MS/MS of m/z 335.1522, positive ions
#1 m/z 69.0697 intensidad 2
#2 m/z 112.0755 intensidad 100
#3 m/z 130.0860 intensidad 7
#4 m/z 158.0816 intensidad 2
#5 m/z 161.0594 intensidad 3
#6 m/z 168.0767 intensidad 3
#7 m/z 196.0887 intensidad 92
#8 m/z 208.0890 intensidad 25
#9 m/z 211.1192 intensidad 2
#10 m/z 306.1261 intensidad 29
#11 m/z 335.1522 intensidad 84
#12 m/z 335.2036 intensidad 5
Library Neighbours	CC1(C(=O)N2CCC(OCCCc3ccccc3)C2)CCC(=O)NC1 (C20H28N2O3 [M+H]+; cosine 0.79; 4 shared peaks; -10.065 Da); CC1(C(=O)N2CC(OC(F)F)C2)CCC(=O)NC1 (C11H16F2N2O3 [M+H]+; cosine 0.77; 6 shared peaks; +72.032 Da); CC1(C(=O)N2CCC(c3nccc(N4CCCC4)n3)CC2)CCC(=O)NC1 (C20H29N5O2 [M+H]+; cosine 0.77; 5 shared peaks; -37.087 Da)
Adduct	[M+H]+
Candidate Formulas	C18H23ClN2O2 (+0.4 ppm), C15H24ClFN2O3 (-3.1 ppm), C10H21F3N4O5 (-4.4 ppm); 26 CHNOPSFCl formulas within 5 ppm
Formula	C18H23ClN2O2
Smiles	CC1(C(=O)N2CCC(c3cccc(Cl)c3)CC2)CCC(=O)NC1
Instrument	Orbitrap ID-X
Collision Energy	NCE 20%
